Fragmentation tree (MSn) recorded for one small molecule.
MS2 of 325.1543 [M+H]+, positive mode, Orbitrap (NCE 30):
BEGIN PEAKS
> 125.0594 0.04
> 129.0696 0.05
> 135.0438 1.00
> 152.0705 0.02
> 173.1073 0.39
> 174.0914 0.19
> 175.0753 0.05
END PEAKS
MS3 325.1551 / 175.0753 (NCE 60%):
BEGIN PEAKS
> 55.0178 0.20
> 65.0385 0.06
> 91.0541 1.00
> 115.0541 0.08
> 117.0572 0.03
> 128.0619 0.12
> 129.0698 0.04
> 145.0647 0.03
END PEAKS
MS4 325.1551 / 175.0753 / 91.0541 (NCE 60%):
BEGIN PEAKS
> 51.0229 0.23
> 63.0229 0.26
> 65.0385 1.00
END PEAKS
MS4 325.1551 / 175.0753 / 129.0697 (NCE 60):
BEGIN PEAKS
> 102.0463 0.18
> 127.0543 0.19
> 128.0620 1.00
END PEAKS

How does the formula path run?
C19H21N2O3+, minus C8H10N2O gives C11H11O2+, minus C4H4O2 gives C7H7+
C19H21N2O3+, minus C8H10N2O gives C11H11O2+, minus CH2O2 gives C10H9+
Formula	C19H20N2O3
Smiles	COc1cccc(C(=O)NC2CCC(=O)NC2c2ccccc2)c1
